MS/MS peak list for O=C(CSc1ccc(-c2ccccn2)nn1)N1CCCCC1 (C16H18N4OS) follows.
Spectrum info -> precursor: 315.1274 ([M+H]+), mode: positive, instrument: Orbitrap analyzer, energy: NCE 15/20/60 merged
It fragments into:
Product m/z height      Annotation
84.0804     3.3         C5H10N+
117.0570    7.3
130.0648    14.4
141.0570    2.8
158.0710    2.3         C9H8N3+
173.0293    5.6
174.0373    2.3
175.0323    8.1
202.0432    37.0        C10H8N3S+
230.0383    100.0       C11H8N3OS+
